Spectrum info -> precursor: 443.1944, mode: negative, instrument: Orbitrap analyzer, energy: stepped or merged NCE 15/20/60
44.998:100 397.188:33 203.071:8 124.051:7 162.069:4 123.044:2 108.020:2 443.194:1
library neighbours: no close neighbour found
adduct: [M+HCOO]-
neutral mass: 398.1954
formula: C21H26N4O4
fragments: 397.188 C21H25N4O4-; 203.071 C12H11O3-; 124.051 C5H6N3O-
groups: amide, benzene ring, pyrrolidine, pyrazole
smiles: n1(C2CCN(C(=O)COc3cccc4c3OC(C)(C)C4)C2)cc(NC(C)=O)cn1
